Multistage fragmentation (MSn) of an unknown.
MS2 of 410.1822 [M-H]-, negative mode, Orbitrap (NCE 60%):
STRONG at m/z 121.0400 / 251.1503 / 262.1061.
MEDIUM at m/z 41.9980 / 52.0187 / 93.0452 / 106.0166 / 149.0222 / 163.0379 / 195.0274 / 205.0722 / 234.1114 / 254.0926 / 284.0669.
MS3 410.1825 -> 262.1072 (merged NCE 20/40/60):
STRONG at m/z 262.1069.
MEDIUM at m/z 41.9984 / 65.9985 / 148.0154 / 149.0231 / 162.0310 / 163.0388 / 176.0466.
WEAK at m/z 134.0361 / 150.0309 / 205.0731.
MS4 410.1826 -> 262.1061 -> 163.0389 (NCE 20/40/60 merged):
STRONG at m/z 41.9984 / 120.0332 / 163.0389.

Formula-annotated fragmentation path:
C21H24N5O4- -(C9H10NO)-> C12H14N4O3- -(C5H9NO)-> C7H5N3O2-
What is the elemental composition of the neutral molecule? C21H25N5O4
Canonical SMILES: N1(CCNC(=O)c2cn(C)c3c(=O)n(-c4ccc(C)cc4)c(=O)[nH]c23)CCOCC1
